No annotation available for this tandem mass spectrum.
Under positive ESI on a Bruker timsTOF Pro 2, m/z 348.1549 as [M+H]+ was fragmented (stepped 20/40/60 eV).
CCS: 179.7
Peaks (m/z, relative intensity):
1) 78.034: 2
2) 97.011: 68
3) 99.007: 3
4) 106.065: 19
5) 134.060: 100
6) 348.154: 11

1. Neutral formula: C18H22FN3OS
2. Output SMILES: O=C(CCc1ccccn1)NCC1CC(F)CN1Cc1cccs1
